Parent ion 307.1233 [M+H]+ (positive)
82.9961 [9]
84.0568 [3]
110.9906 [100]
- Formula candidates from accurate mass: C9H21F2N2O5P (+1.3 ppm), C11H16F6N2O (-2.2 ppm), C14H18N4O2S (+3.2 ppm), C11H22ClF3N2S (+5.2 ppm); 43 CHNOPSFCl formulas within 10 ppm
- Suggest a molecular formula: C14H18N4O2S
- Formula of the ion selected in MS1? C14H19N4O2S+
- Name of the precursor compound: N-(1-tert-butyl-1H-pyrazol-4-yl)-2-[(thiophen-3-yl)formamido]acetamide
- Assigned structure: CC(C)(C)n1cc(NC(=O)CNC(=O)c2ccsc2)cn1
- Instrument: Bruker timsTOF Pro 2
- CE: 60 eV
- Collision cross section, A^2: 180.5
